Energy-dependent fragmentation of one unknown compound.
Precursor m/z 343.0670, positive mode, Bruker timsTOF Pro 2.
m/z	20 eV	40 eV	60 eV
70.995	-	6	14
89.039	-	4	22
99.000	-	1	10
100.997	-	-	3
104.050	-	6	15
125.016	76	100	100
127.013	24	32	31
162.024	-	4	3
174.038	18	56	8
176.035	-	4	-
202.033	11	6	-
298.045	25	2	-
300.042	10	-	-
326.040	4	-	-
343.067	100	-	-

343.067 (C18H16ClN2OS+) dominates at low energy and 125.016 (C7H6Cl+) at high energy.
1. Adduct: [M+H]+
2. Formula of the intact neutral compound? C18H15ClN2OS
3. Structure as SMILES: c1sc(-c2ccccc2)nc1CC(=O)NCc1ccc(Cl)cc1
